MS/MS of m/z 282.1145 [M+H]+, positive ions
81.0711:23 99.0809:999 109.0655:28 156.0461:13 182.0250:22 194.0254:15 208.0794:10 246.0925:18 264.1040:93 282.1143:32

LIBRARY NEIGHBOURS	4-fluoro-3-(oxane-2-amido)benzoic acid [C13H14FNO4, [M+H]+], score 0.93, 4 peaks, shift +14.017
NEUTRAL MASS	281.1063
CANDIDATE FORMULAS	C11H17F2NO5 (-0.9 ppm), C14H16FNO4 (+3.2 ppm), C12H21F2NS2 (-4.0 ppm), C14H19NO3S (-4.8 ppm), C5H15F4N7S (+9.4 ppm); 25 CHNOPSFCl formulas within 10 ppm
FORMULA	C14H16FNO4
SMILES	CC1CC(C)C(C(=O)Nc2cc(C(=O)O)ccc2F)O1
INSTRUMENT	Bruker timsTOF Pro 2
COLLISION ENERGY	20 eV
